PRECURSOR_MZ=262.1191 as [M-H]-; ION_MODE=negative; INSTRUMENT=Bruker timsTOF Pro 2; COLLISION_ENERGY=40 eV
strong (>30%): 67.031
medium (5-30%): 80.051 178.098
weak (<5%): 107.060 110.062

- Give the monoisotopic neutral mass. 263.1270
- Give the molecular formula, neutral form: C13H17N3O3
- Composition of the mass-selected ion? C13H16N3O3-
- Interpreted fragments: 178.098 C9H12N3O-; 107.060 C6H7N2-; 80.051 C5H6N-; 67.031 C3H3N2-
- Anyone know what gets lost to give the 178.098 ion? C4H4O2
- Compound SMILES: O=C(O)C1CCN(C(=O)c2ccnn2C2CC2)CC1
